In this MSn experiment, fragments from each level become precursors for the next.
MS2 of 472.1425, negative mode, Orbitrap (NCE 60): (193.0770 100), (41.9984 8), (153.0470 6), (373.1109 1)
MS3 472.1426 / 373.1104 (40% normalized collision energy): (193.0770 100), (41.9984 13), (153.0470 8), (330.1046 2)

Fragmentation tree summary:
C25H19FN5O4-, minus C4H5NO2 gives C21H14FN4O2-
Adduct: [M+HCOO]-
Formula: C24H18FN5O2
Smiles: N#CCCn1cc(C(=O)Nc2ccc(F)c(C(N)=O)c2)c(-c2cccc3ccccc23)n1
